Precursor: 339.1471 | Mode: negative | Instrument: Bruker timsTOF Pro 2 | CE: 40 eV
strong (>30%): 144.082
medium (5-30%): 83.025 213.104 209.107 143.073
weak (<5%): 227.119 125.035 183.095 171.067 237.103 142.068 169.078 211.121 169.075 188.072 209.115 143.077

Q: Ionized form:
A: [M-H]-
Q: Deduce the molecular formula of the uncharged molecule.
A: C18H20N4O3
Q: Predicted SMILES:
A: Cc1nnc(C2CN(C(=O)c3cc4c(C)c(C)ccc4[nH]3)CCO2)o1
Q: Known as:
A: 4,5-dimethyl-2-[2-(5-methyl-1,3,4-oxadiazol-2-yl)morpholine-4-carbonyl]-1H-indole
